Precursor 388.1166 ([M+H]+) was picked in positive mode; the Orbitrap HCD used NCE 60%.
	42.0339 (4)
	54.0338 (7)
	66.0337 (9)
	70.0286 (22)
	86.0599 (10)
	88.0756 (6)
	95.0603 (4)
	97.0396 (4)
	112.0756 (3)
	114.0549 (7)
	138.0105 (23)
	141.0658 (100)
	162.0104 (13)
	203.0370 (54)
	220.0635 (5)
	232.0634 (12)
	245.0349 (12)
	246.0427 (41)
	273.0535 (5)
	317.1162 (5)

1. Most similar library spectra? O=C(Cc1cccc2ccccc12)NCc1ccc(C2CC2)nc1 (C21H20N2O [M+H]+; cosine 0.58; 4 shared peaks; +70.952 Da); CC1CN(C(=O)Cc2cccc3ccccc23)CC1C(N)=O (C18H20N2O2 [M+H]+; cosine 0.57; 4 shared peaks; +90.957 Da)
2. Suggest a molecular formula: C18H18ClN5O3
3. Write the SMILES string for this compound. Cc1cc2nn(CC(=O)N3CCOCC3)c(=O)n2c(-c2cccc(Cl)c2)n1
4. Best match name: 5-(3-CHLOROPHENYL)-7-METHYL-2-[2-(MORPHOLIN-4-YL)-2-OXOETHYL]-2H,3H-[1,2,4]TRIAZOLO[4,3-C]PYRIMIDIN-3-ONE
